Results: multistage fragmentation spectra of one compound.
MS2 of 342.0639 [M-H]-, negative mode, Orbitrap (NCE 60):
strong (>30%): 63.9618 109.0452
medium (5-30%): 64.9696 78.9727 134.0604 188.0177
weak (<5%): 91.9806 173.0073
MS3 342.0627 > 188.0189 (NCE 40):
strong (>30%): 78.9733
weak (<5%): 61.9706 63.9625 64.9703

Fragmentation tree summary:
C15H17FNO3S2- -(C8H10OS)-> C7H7FNO2S-
Formula	C15H18FNO3S2
Smiles	CC(O)(CNS(=O)(=O)Cc1cccc(F)c1)Cc1ccsc1
